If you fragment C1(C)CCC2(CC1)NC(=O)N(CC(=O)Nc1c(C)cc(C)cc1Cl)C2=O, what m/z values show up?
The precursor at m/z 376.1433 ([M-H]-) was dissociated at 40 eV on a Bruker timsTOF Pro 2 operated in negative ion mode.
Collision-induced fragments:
376.145 = 33, 333.140 = 5, 209.049 = 27, 195.114 = 55, 181.098 = 100, 178.087 = 13, 154.044 = 65, 150.092 = 4
Collision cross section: 194.1
